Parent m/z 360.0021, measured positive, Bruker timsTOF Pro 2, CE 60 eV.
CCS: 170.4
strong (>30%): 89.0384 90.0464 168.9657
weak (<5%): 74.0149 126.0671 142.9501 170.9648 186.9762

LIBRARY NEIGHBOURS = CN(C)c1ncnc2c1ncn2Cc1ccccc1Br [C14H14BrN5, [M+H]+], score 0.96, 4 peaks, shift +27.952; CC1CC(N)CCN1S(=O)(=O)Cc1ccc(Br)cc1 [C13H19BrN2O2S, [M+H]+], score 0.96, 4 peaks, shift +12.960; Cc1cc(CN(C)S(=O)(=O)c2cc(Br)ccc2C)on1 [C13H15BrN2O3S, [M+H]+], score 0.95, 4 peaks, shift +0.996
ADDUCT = [M+H]+
NEUTRAL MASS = 358.9939
FORMULA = C12H14BrN3O3S
FRAGMENTS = 168.9657 C7H6Br+, 90.0464 C7H6+, 89.0384 C7H5+
SMILES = Cc1noc(CN(C)S(=O)(=O)c2cc(Br)ccc2C)n1
